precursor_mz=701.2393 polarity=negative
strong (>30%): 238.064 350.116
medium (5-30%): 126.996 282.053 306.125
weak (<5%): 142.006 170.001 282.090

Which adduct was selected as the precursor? [2M-H]-
Monoisotopic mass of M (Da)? 351.1237
Formula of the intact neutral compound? C18H22ClNO4
What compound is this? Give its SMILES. O=C(O)C1CCCN(C(=O)c2cc(Cl)ccc2OC2CCCC2)C1
Identified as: 1-[5-chloro-2-(cyclopentyloxy)benzoyl]piperidine-3-carboxylic acid
Which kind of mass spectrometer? Bruker timsTOF Pro 2
CE: 60 eV
Collision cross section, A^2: 253.4
